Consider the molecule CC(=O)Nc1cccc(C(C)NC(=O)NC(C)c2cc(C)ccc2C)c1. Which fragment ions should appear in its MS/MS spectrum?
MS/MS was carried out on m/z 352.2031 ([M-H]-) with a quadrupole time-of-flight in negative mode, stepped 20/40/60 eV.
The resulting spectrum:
118.066 175 C8H8N-
135.093 442 C8H11N2-
160.077 354 C10H10NO-
161.073 114 C9H9N2O-
177.104 550 C10H13N2O-
203.083 395 C11H11N2O2-
310.192 228 C19H24N3O-
352.204 999 C21H26N3O2-
Collision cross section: 187.4
